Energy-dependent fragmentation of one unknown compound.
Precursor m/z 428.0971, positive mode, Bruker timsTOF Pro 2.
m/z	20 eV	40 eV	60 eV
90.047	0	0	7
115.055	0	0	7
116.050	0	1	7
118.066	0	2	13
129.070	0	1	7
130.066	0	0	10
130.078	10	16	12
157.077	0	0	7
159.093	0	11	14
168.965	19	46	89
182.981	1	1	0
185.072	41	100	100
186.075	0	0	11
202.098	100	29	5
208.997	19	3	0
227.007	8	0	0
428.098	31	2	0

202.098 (C11H12N3O+) rules the low-energy spectrum, and 185.072 (C11H9N2O+) rules the high-energy one.
1. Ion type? [M+H]+
2. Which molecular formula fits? C21H22BrN3O2
3. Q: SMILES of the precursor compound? Cc1c(C(=O)NC(c2ccc(Br)cc2)C(C)CO)cnn1-c1ccccc1
